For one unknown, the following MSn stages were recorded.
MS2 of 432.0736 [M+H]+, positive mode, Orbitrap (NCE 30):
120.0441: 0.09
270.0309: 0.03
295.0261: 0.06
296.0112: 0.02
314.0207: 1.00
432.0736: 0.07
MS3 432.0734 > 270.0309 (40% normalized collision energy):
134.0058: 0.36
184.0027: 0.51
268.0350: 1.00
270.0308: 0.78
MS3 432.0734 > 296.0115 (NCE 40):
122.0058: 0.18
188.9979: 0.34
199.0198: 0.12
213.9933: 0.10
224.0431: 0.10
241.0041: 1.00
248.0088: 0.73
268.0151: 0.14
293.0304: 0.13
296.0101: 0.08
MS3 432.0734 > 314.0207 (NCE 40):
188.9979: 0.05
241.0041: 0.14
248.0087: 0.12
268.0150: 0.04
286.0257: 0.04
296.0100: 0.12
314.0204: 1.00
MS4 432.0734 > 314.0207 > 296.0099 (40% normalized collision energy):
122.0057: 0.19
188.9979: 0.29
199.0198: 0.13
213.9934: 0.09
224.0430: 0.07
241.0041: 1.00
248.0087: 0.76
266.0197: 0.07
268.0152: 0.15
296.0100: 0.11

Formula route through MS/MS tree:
C19H13F3N5O2S+ -(C8H6N2O2)-> C11H7F3N3S+
C19H13F3N5O2S+ -(C7H8N2O)-> C12H5F3N3OS+
{"formula": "C19H12F3N5O2S", "smiles": "O=C(NN=Cc1cccc(O)c1)c1cc2nc(-c3cccs3)cc(C(F)(F)F)n2n1"}
